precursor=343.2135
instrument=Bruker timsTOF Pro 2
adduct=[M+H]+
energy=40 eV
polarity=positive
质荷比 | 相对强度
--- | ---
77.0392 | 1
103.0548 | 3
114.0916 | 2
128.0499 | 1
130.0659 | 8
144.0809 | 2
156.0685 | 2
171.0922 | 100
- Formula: C19H26N4O2
- Annotated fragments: 171.0922 C11H11N2+
- Any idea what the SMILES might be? CNC(=O)C1(COC)CCCN1Cc1cn(-c2ccccc2)nc1C
